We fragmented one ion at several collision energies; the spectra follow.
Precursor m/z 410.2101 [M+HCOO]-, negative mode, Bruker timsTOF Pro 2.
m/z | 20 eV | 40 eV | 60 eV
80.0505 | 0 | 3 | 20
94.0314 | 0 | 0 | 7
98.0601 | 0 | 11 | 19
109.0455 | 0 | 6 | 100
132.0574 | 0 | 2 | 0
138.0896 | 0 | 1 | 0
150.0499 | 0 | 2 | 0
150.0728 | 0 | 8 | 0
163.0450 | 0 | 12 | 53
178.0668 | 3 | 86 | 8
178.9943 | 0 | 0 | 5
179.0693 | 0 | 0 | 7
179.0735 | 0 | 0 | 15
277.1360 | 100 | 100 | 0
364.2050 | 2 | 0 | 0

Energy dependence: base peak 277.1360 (C15H18FN2O2-) at low CE -> 109.0455 (C7H6F-) at high CE.
Fragments: 277.1360 C15H18FN2O2-, 178.0668 C10H9FNO-, 163.0450 C9H6FNO-, 109.0455 C7H6F-, 98.0601 C5H8NO-, 80.0505 C5H6N-
Formula: C19H28FN3O3
Smiles: Cc1ccc(C(C)NC(=O)N2CCCC(O)(CC(=O)N(C)C)C2)cc1F
